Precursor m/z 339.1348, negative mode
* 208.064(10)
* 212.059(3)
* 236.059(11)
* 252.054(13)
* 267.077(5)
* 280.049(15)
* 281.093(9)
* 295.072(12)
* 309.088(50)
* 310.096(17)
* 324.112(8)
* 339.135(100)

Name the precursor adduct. [M-H]-. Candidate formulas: C11H21F5N2O4 (-0.2 ppm), C19H20N2O4 (-0.7 ppm), C14H20F4N2O3 (+3.1 ppm), C13H29N2O2PS2 (+3.7 ppm), C16H21FN2O5 (-4.0 ppm); 30 CHNOPSFCl formulas within 5 ppm. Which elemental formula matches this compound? C19H20N2O4. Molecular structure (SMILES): CCOc1ccc(-c2[nH]ncc2-c2ccc(OC)c(OC)c2)c(O)c1. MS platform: Orbitrap ID-X. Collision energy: NCE 20/45/60 merged.
